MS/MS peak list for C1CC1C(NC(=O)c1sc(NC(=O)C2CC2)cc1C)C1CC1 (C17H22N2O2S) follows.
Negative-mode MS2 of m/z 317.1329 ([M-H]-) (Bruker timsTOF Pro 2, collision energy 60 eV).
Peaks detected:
above 30% of base peak	70.997, 111.015 [C5H5NS-]
5-30%	110.008 [C5H4NS-], 180.049 [C9H10NOS-]
below 5%	82.996, 106.031
